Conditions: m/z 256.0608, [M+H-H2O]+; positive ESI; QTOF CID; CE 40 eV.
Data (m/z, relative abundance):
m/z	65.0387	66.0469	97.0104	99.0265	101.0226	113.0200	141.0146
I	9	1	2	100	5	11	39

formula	C12H13F2NO2S
smiles	O=C(NCC1(O)CCSC1)c1cccc(F)c1F
